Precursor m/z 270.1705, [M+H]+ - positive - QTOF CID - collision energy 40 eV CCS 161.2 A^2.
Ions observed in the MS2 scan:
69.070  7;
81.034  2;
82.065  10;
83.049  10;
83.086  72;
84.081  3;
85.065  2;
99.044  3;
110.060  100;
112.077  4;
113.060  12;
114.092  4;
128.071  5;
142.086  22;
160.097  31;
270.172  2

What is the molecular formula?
C14H23NO4
Suggested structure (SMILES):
C=C(C)CC(C)C(=O)N1CCC(COC)(C(=O)O)C1
So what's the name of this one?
1-(2,4-dimethylpent-4-enoyl)-3-(methoxymethyl)pyrrolidine-3-carboxylic acid
